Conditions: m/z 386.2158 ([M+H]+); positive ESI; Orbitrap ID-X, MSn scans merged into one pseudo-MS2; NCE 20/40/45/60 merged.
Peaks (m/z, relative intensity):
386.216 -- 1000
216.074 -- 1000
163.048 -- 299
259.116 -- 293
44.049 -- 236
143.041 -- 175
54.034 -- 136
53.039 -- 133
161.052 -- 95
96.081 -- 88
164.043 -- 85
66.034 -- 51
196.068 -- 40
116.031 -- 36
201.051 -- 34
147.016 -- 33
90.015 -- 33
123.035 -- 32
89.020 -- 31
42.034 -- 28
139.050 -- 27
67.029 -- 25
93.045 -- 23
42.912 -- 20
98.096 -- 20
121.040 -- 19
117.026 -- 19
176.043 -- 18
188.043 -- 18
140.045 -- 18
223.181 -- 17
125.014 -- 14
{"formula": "C18H26F3N5O", "smiles": "O=C(CN1CCC(Nc2cc(C(F)(F)F)ncn2)CC1)N1CCCCCC1"}
